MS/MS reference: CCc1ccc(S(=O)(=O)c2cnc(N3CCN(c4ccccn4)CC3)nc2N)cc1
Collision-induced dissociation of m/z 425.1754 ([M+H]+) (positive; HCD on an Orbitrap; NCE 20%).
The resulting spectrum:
```
121.0758 / 5 (C7H9N2+)
136.0742 / 5 (C6H8N4+)
137.0820 / 12 (C6H9N4+)
146.0836 / 9 (C9H10N2+)
162.0898 / 7 (C8H10N4+)
256.1434 / 3
305.1069 / 8 (C14H17N4O2S+)
425.1752 / 100 (C21H25N6O2S+)
```
